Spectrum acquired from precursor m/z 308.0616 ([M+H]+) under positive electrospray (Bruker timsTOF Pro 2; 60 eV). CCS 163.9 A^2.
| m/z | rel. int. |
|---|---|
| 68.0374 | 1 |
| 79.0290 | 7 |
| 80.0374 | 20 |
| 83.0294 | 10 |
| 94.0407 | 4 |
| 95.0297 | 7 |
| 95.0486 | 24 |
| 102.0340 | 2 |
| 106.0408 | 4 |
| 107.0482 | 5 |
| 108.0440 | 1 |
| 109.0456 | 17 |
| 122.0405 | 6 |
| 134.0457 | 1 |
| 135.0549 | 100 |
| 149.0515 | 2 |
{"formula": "C12H10FN5O2S", "fragments": "109.0456 C7H6F+; 95.0297 C6H4F+", "diagnostic_ions": "109.0456 = fluorobenzyl", "smiles": "Cc1c(F)cccc1S(=O)(=O)Nc1nc2ncccn2n1"}
